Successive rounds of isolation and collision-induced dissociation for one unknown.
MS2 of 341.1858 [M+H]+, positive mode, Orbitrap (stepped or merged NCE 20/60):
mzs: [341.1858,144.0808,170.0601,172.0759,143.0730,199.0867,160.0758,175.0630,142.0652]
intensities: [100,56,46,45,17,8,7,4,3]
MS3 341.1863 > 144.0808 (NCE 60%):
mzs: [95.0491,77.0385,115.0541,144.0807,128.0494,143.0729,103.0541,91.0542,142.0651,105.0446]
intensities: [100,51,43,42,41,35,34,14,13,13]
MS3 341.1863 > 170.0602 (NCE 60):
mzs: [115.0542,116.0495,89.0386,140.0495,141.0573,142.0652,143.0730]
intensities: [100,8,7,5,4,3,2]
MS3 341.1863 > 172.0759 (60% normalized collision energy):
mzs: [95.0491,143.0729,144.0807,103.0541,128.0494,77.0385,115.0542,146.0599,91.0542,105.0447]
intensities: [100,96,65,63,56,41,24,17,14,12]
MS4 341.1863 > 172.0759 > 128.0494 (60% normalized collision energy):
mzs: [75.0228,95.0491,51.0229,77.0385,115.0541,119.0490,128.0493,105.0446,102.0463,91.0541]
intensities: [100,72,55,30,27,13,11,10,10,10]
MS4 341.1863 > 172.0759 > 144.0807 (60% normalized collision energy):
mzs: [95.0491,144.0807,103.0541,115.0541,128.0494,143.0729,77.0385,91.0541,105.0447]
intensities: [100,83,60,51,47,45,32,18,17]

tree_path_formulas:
C20H25N2O3+ -(C10H15NO3)-> C10H10N+
C20H25N2O3+ -(C9H17NO2)-> C11H8NO+
C20H25N2O3+ -(C9H15NO2)-> C11H10NO+ -(C2H4O)-> C9H6N+
C20H25N2O3+ -(C9H15NO2)-> C11H10NO+ -(CO)-> C10H10N+
1. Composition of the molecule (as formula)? C20H24N2O3
2. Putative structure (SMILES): Cc1ccc2cc(C(=O)N3CC(C)OC4(CCOCC4)C3)ccc2n1
